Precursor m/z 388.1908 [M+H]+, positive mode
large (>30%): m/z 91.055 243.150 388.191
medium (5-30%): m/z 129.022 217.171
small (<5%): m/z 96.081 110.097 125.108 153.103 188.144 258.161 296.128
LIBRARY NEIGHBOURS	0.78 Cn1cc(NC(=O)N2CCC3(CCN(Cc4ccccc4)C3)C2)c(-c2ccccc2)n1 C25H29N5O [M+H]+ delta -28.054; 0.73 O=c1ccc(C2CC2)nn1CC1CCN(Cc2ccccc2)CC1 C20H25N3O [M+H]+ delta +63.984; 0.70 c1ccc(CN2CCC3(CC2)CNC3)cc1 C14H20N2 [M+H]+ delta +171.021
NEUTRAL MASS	387.1826
FORMULA	C20H26ClN5O
FRAGMENTS	243.150 C15H19N2O+; 129.022 C5H6ClN2+; 91.055 C7H7+
RDBE	10
SMILES	Cn1cc(Cl)c(CNC(=O)N2CCC3(CCN(Cc4ccccc4)C3)C2)n1
INSTRUMENT	Bruker timsTOF Pro 2
COLLISION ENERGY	20/40/60 eV combined
CCS	191.6
